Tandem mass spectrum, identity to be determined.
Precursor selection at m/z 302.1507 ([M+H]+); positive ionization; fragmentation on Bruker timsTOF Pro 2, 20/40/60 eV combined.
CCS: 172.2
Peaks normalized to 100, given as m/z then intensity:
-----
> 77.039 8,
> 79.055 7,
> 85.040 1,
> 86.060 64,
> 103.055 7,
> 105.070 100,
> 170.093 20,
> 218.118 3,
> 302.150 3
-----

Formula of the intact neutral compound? C16H19N3O3. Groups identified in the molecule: amide; benzene ring; morpholine. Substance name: 1-[3-(3-methyl-1,2,4-oxadiazol-5-yl)morpholin-4-yl]-2-(3-methylphenyl)ethan-1-one. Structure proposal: Cc1cccc(CC(=O)N2CCOCC2c2nc(C)no2)c1.
